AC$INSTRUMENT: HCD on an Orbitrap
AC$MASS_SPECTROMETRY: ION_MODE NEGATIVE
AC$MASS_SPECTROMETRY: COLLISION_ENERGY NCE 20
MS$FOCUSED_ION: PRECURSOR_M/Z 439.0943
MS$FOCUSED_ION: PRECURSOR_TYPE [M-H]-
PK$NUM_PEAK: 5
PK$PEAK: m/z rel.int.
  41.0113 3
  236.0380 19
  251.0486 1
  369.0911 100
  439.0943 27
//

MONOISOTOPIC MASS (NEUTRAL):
440.1018
What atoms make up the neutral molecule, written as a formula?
C20H19F3N2O4S
What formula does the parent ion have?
C20H18F3N2O4S-
Assign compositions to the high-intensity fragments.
369.0911 C19H17N2O4S-, 236.0380 C11H10NO3S-
Notes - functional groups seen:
lactam; alcohol; sulfonamide; benzene ring; trifluoromethyl
Structural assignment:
O=C1CCc2cc(S(=O)(=O)NCC(O)(c3ccccc3)C(F)(F)F)cc3c2N1CC3
